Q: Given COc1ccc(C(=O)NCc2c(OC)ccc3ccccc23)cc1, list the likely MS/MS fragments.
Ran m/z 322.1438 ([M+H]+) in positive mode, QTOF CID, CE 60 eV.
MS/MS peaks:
77.0386 30 C6H5+ | 92.0256 13 C6H4O+ | 107.0495 18 C7H7O+
115.0546 71 C9H7+ | 128.0625 11 C10H8+ | 135.0448 45 C8H7O2+
141.0704 100 C11H9+ | 171.0815 5 C12H11O+
Ion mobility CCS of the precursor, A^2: 177.2
